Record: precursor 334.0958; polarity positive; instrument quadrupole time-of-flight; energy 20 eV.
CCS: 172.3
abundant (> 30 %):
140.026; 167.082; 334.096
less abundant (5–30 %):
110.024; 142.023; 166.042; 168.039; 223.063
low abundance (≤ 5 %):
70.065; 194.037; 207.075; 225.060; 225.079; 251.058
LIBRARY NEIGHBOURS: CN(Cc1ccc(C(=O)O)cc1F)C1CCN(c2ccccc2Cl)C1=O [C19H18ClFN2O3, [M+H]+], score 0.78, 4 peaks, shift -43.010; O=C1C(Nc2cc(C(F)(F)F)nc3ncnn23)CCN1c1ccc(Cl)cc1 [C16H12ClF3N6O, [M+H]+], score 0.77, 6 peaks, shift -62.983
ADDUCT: [M+H]+
NEUTRAL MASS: 333.0880
CANDIDATE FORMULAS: C16H16ClN3O3 (+1.5 ppm), C10H18ClF2N3O5 (-5.3 ppm), C16H16ClF4N (-6.7 ppm), C14H15ClF3N3O (+8.9 ppm); 73 CHNOPSFCl formulas within 10 ppm
FORMULA: C16H16ClN3O3
FRAGMENTS: 223.063 C11H12ClN2O+, 167.082 C8H11N2O2+, 166.042 C9H9ClN+, 140.026 C7H7ClN+, 110.024 C5H4NO2+
SMILES: Cc1ocnc1C(=O)N(C)C1CCN(c2ccccc2Cl)C1=O
NAME: N-[1-(2-chlorophenyl)-2-oxopyrrolidin-3-yl]-N,5-dimethyl-1,3-oxazole-4-carboxamide
